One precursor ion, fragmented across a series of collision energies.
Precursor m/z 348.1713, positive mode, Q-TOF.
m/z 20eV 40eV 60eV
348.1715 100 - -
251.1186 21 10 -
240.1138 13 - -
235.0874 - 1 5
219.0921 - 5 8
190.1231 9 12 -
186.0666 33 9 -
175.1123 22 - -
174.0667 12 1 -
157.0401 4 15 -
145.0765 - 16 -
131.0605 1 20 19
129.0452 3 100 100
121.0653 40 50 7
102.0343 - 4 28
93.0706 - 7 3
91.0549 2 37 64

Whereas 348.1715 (C21H22N3O2+) is the most intense fragment under gentle conditions, 129.0452 (C8H5N2+) prevails under harsh ones.
{"adduct": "[M+H]+", "fragments": "240.1138 C14H14N3O+; 190.1231 C12H16NO+; 186.0666 C10H8N3O+; 175.1123 C12H15O+; 174.0667 C9H8N3O+; 157.0401 C9H5N2O+; 131.0605 C8H7N2+; 129.0452 C8H5N2+", "formula": "C21H21N3O2", "smiles": "COc1ccccc1CC1CCCN1C(=O)c1cnc2ccccc2n1"}
